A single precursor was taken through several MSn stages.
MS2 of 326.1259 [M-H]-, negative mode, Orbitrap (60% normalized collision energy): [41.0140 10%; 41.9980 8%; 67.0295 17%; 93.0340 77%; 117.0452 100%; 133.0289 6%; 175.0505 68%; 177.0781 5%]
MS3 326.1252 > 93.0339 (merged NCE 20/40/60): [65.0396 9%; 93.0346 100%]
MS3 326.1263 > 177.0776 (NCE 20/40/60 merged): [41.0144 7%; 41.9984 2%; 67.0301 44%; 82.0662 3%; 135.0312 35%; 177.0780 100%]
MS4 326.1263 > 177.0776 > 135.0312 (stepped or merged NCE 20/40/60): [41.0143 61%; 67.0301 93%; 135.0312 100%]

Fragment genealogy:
C16H16N5O3- -(C10H11N5O2)-> C6H5O-
C16H16N5O3- -(C8H7NO2)-> C8H9N4O- -(C3H6)-> C5H3N4O-
1. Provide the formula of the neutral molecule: C16H17N5O3
2. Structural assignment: CC(C)n1nccc1-c1nnc(NC(=O)COc2ccccc2)o1
